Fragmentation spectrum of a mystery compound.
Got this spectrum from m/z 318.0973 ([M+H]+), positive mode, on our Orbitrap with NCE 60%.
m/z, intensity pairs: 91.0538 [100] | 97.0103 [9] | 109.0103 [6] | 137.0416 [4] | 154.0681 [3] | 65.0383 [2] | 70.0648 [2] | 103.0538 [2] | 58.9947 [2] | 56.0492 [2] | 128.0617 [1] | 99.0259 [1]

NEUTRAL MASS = 317.0908
PRECURSOR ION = C17H20NOS2+
FRAGMENTS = 154.0681 C8H12NS+; 137.0416 C8H9S+; 109.0103 C6H5S+; 97.0103 C5H5S+; 91.0538 C7H7+
DIAGNOSTIC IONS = 91.0538 = benzyl/tropylium
FORMULA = C17H19NOS2
RDBE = 9
GROUPS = amide; thioether; benzene ring; thiophene
SMILES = O=C(CSCc1ccccc1)NCC1(c2ccsc2)CC1
NAME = 2-(benzylsulfanyl)-N-{[1-(thiophen-3-yl)cyclopropyl]methyl}acetamide
